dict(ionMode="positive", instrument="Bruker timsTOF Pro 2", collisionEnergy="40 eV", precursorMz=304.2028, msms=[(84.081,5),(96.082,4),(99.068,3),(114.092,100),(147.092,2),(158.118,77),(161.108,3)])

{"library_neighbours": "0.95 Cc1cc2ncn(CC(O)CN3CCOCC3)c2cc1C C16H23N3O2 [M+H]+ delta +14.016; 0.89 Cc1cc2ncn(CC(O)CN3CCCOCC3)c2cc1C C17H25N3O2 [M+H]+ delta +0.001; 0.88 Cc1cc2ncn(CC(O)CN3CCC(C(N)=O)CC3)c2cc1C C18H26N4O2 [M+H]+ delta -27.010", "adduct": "[M+H]+", "neutral_mass": "303.1947", "formula": "C17H25N3O2", "groups": "alcohol, tertiary amine, benzene ring, morpholine, imidazole", "smiles": "Cc1cc2ncn(CC(O)CN3CCOC(C)C3)c2cc1C", "name": "1-(5,6-dimethyl-1H-1,3-benzodiazol-1-yl)-3-(2-methylmorpholin-4-yl)propan-2-ol"}
